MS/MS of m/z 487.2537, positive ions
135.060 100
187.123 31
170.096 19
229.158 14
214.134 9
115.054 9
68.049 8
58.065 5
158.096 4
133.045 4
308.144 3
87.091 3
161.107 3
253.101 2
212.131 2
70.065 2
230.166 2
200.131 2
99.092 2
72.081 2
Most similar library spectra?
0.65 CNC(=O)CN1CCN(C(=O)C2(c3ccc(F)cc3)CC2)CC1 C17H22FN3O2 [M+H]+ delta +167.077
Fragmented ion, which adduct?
[M+H]+
Exact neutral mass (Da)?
486.2465
Which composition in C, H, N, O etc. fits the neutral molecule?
C26H35FN4O2S
Give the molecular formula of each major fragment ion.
187.123 C12H15N2+; 170.096 C12H12N+; 135.060 C9H8F+
Degrees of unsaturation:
11
Annotated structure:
CN(C)C1CN(C2CCc3cccc(F)c32)CC1c1ccc(N2CCN(S(C)(=O)=O)CC2)cc1
Which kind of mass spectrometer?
Orbitrap ID-X
Collision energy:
NCE 60%
